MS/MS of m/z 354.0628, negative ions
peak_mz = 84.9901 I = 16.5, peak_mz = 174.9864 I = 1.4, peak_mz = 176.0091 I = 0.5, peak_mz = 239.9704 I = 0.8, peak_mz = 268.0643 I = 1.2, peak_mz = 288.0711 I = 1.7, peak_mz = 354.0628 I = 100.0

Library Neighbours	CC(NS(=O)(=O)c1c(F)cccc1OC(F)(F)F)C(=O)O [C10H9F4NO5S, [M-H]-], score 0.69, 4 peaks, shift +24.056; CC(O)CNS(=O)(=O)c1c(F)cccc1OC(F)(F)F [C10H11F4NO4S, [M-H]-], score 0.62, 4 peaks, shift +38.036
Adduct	[M-H]-
Formula	C13H16F3NO5S
Fragments	84.9901 CF3O-
Smiles	COCC1CCN(S(=O)(=O)c2c(O)cccc2OC(F)(F)F)C1
Instrument	Orbitrap ID-X
Collision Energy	NCE 20%
